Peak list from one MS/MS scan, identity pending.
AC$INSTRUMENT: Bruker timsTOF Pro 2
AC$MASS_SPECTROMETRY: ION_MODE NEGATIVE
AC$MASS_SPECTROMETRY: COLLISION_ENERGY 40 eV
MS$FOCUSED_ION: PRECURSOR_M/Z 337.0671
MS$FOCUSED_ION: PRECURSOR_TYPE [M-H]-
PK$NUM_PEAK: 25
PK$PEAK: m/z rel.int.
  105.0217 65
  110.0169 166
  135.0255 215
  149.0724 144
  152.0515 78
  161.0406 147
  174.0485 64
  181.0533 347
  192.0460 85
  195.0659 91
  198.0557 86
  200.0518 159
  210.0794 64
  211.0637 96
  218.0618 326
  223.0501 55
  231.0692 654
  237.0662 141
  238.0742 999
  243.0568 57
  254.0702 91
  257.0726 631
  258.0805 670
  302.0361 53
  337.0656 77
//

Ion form [M-H]-; neutral M computed as 337.0671 + 1.0073 = 338.0744.
Mass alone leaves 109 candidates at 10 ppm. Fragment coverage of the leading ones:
C14H13F2N4O2P -0.1 ppm, 100%
C9H19N6O2PS2 -1.4 ppm, 99%
C15H15FN2O4S +2.1 ppm, 100%
Candidates C15H15FN2O4S and C14H13F2N4O2P share identical fragment coverage; final call C15H15FN2O4S (+2.1 ppm, RDBE 9).
Candidate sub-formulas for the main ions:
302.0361 C14H10N2O4S-, loss of CH4F
149.0724 C8H9N2O-, loss of C7H5FO3S
110.0169 C6H3FO-, loss of C9H11N2O3S
The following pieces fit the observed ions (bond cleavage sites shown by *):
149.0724 *Nc1cccc(C(=O)NC)c1
110.0169 *Oc1ccc(*)c(F)c1
Answer: 3-(2-fluoro-4-methoxybenzenesulfonamido)-N-methylbenzamide; C15H15FN2O4S; CNC(=O)c1cccc(NS(=O)(=O)c2ccc(OC)cc2F)c1
